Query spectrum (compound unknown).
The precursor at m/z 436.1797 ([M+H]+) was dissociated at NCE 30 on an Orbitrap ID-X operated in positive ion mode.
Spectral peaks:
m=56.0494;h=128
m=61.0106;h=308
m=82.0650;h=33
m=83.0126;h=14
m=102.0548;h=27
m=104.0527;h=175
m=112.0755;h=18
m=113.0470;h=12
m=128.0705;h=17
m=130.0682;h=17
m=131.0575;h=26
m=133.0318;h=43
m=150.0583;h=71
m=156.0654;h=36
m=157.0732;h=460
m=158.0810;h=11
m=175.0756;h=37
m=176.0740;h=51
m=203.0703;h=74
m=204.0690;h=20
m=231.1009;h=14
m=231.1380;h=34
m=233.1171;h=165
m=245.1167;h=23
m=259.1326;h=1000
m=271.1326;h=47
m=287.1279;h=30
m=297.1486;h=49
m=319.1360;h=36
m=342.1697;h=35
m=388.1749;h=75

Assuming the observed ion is [M+H]+, M is 436.1797 - 1.0073 = 435.1724 Da.
Note: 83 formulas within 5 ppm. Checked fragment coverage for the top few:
C15H26F5N5O2S -0.7 ppm, 93%
C13H31FN5O6PS +1.7 ppm, 100%
C16H30F4N3O2PS -1.9 ppm, 94%
C22H29NO6S +2.0 ppm, 100%
Result: C22H29NO6S (+2.0 ppm, RDBE 9). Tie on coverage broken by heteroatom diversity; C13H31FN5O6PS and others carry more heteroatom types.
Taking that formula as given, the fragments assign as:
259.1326 C16H19O3+, loss of C6H11NO3S
233.1171 C14H17O3+, loss of C8H13NO3S
157.0732 C7H11NO3+, loss of C15H19O3S
104.0527 C4H10NS+, loss of C18H20O6
61.0106 C2H5S+, loss of C20H25NO6
Can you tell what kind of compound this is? Organic acids and derivatives / Carboxylic acids and derivatives
Matched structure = EiM07-16990, C22H29NO6S, CCCCc1cc(=O)oc2c(C)c(OC(C)C(=O)NC(CCSC)C(=O)O)ccc12
